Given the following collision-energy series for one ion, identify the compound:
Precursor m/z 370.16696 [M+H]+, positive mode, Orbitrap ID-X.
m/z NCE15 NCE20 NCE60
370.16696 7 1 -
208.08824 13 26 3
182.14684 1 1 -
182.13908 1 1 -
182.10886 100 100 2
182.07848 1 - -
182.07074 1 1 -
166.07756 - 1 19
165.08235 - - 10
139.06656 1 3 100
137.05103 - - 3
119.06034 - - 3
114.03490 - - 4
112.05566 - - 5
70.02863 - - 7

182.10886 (C9H13FN3+) rules the low-energy spectrum, and 139.06656 (C7H8FN2+) rules the high-energy one.
Label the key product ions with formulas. 208.08824 C10H11FN3O+; 182.10886 C9H13FN3+; 166.07756 C8H9FN3+; 139.06656 C7H8FN2+
Which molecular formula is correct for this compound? C19H20FN5O2
Structure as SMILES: O=C1NCCc2ccc(NC(=O)N3CCN(c4ncccc4F)CC3)cc21
